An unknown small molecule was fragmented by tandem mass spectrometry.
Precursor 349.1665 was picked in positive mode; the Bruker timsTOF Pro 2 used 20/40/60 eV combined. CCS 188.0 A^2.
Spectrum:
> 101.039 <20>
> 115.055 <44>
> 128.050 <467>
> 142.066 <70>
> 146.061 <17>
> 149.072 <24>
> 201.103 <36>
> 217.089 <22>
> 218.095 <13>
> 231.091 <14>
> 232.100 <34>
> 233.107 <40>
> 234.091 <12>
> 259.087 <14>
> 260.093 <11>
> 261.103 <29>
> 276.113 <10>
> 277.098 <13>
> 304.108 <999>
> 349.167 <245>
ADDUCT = [M+H]+
PRECURSOR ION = C20H21N4O2+
FORMULA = C20H20N4O2
NAME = N-{5-carbamoyl-2-[(dimethylamino)methyl]phenyl}isoquinoline-1-carboxamide
SMILES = CN(C)Cc1ccc(C(N)=O)cc1NC(=O)c1nccc2ccccc12
